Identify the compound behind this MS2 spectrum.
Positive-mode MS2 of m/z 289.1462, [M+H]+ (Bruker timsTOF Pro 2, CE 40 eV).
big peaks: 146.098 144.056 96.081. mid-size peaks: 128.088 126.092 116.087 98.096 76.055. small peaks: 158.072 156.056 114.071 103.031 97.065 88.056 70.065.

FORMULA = C15H17FN4O
SMILES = N#Cc1ccc2ncc(CN3CCCC(F)(CO)C3)n2c1
